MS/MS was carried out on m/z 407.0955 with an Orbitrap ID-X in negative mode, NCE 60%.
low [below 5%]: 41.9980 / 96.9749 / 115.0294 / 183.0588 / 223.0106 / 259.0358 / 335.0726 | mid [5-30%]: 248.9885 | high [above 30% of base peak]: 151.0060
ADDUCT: [M-H]-
FORMULA: C18H21ClN4O3S
DIAGNOSTIC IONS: 41.9980 = cyanate
SMILES: c1(Cl)cccc(Nc2nc(CC(=O)N3CCN(C(=O)OCC)CC3)cs2)c1
